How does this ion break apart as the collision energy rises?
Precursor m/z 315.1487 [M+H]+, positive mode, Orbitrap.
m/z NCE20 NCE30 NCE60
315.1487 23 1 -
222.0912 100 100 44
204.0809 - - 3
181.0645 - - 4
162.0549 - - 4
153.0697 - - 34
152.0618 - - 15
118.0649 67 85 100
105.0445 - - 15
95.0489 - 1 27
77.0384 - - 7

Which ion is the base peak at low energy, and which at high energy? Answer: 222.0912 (C15H12NO+) and 118.0649 (C8H8N+), respectively.
{"formula": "C21H18N2O", "smiles": "CC1=Nc2ccccc2C(O)(c2ccccc2)N1c1ccccc1"}
